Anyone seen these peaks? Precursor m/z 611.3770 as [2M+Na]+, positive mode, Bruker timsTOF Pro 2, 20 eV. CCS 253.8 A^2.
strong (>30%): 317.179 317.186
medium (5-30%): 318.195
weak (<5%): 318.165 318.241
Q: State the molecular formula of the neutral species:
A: C16H26N2O3
